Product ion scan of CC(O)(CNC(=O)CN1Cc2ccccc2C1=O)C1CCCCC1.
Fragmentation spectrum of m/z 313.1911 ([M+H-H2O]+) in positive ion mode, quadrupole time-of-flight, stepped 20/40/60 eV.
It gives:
81.070 4 C6H9+
91.054 8 C7H7+
119.050 3 C8H7O+
123.118 4 C9H15+
146.061 100 C9H8NO+
174.056 29 C10H8NO2+
191.082 4 C10H11N2O2+
CCS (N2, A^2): 185.0
